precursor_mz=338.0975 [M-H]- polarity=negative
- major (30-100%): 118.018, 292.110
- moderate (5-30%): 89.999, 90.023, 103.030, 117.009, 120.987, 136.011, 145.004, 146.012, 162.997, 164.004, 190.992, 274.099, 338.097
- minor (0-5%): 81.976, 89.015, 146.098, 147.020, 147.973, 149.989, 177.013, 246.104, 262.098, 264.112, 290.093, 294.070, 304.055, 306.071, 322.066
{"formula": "C18H17N3O2S", "fragments": "292.110 C17H14N3O2-, 136.011 C6H4N2S-, 118.018 C6H2N2O-, 117.009 C6HN2O-, 90.023 C5H2N2-", "smiles": "CSc1[nH]c(=O)c(C(=O)N2CCCc3cc(C)ccc32)cc1C#N", "instrument": "Bruker timsTOF Pro 2", "collision_energy": "40 eV", "ccs": "182.2"}
